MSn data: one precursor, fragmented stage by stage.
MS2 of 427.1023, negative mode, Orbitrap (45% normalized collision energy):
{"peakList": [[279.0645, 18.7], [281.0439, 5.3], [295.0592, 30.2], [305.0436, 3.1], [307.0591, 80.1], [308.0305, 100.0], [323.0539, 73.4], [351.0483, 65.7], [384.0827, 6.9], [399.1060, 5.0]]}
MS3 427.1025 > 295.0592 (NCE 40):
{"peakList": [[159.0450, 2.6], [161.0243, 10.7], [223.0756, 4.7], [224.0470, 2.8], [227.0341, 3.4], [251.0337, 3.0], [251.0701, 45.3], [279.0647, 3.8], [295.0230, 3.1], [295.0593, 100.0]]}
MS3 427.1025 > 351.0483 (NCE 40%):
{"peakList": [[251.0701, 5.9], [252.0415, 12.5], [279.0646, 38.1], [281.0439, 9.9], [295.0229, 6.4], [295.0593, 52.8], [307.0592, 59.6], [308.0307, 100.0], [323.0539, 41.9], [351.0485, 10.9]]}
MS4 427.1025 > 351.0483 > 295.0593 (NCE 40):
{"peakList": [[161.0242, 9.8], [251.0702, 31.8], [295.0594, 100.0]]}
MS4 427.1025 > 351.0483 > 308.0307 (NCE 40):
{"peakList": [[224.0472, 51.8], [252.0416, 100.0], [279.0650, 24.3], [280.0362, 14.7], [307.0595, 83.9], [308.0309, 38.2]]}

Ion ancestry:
C22H19O9- -(C5H8O4)-> C17H11O5-
C22H19O9- -(C3H8O2)-> C19H11O7- -(C2O2)-> C17H11O5-
C22H19O9- -(C3H8O2)-> C19H11O7- -(C2H3O)-> C17H8O6-
adduct: [M-H]-
formula: C22H20O9
class: Benzopyrans / 1-benzopyrans
smiles: CC(C)(O)CC(O)c1ccc(O)c2c(=O)c3c(O)c4c(cc3oc12)OC1OC=CC41O
